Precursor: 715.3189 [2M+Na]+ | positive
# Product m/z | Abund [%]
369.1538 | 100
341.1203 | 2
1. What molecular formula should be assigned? C17H22N4O4
2. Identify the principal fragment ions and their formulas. 369.1538 C17H22N4NaO4+
3. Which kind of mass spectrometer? Bruker timsTOF Pro 2
4. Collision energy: stepped 20/40/60 eV
5. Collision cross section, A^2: 254.4
